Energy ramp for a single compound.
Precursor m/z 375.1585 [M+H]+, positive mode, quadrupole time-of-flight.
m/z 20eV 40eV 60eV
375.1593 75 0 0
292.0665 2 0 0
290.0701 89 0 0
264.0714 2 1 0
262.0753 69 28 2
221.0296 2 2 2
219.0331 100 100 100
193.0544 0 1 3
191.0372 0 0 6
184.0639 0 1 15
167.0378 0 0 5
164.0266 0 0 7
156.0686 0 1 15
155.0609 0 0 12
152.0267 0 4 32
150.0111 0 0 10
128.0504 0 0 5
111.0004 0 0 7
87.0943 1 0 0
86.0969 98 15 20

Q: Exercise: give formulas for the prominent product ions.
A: 290.0701 C14H13ClN3O2+; 262.0753 C13H13ClN3O+; 219.0331 C11H8ClN2O+; 156.0686 C10H8N2+; 155.0609 C10H7N2+; 86.0969 C5H12N+
Q: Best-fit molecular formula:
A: C19H23ClN4O2
Q: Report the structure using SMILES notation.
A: CC(NC(=O)c1cnn(-c2ccccc2Cl)c1C)C(=O)N1CCCCC1
Q: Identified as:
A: 1-(2-chlorophenyl)-5-methyl-N-[1-oxo-1-(piperidin-1-yl)propan-2-yl]-1H-pyrazole-4-carboxamide
